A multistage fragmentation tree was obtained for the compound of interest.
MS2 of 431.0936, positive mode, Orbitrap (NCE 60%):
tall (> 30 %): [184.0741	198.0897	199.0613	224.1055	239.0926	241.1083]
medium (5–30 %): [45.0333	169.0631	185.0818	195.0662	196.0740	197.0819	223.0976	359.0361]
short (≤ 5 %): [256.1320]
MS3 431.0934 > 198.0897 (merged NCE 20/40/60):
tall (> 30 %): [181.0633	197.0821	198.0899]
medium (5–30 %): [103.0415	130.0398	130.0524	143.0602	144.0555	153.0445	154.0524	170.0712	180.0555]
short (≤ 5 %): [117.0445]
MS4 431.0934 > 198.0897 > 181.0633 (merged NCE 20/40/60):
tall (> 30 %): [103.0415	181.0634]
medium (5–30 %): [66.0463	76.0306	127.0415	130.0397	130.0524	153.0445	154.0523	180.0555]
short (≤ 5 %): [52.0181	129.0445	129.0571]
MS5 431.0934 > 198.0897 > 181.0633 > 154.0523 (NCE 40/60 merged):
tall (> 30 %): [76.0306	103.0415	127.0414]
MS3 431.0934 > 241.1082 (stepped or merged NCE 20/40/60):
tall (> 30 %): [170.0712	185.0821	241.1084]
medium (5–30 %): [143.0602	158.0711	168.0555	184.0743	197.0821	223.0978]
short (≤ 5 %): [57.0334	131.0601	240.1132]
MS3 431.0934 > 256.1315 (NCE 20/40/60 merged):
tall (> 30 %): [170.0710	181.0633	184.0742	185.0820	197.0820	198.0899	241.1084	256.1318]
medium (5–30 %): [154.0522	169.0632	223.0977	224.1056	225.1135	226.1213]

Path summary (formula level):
C20H20ClN4O3S+ -(C7H7ClO2S)-> C13H13N4O+
C20H20ClN4O3S+ -(C6H4ClO2S)-> C14H16N4O+
{"adduct": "[M+H]+", "formula": "C20H19ClN4O3S", "smiles": "COCCCn1c(N)c(S(=O)(=O)c2ccc(Cl)cc2)c2nc3ccccc3nc21"}
